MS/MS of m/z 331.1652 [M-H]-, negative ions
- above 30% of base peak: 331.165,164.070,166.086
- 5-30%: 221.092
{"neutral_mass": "332.1736", "candidate_formulas": "C13H25ClN6O2 (-0.8 ppm), C11H21FN8O3 (+1.2 ppm), C15H28ClF3O2 (-1.6 ppm), C18H24N2O4 (-3.4 ppm), C14H20N8O2 (+4.7 ppm); 18 CHNOPSFCl formulas within 5 ppm", "formula": "C18H24N2O4", "precursor_ion": "C18H23N2O4-", "fragments": "221.092 C11H13N2O3-, 166.086 C9H12NO2-, 164.070 C9H10NO2-", "groups": "ester; amide; methoxy; benzene ring", "smiles": "COC(=O)c1ccc(NC(=O)CNC(=O)C2CCCCC2)c(C)c1", "instrument": "Orbitrap ID-X", "collision_energy": "20% (normalized)"}
